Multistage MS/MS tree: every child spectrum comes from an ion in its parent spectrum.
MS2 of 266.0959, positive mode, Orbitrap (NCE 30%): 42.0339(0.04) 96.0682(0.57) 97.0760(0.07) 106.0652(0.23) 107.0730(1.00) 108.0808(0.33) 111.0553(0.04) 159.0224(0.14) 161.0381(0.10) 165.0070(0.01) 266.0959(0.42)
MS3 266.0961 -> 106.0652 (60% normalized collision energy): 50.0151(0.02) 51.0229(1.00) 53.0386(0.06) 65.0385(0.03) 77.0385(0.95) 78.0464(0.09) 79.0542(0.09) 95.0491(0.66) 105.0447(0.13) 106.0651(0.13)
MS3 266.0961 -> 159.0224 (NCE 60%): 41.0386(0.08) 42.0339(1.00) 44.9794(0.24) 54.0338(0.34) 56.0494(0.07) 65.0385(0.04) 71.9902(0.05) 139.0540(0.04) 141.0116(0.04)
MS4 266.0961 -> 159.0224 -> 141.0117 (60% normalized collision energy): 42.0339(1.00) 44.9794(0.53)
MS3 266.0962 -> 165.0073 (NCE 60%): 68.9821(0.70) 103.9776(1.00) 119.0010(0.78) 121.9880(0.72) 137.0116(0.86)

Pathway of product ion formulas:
C12H16N3O2S+ -(C5H8N2O2S)-> C7H8N+
C12H16N3O2S+ -(C7H9N)-> C5H7N2O2S+ -(H2O)-> C5H5N2OS+
Q: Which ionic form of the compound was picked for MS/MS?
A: [M+H]+
Q: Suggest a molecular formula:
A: C12H15N3O2S
Q: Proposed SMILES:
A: Cc1n[nH]c(C)c1S(=O)(=O)N(C)c1ccccc1
